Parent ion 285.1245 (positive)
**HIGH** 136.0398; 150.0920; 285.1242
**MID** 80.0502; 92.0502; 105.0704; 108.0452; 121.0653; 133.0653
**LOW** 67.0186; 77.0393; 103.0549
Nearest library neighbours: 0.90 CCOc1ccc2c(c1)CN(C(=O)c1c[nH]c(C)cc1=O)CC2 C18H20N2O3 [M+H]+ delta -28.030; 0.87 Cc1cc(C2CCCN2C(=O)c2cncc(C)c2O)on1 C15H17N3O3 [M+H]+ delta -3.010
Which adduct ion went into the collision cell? [M+H]+
What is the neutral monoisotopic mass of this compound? 284.1161
Formula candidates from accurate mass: C11H19F3N2OS (+0.7 ppm), C16H16N2O3 (+4.0 ppm), C8H21ClN6OS (-4.9 ppm); 31 CHNOPSFCl formulas within 10 ppm
Molecular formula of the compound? C16H16N2O3
Write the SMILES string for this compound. Cc1cc(=O)c(C(=O)N2CCc3ccc(O)cc3C2)c[nH]1
Which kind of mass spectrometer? Bruker timsTOF Pro 2
Energy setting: stepped 20/40/60 eV
CCS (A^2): 169.7
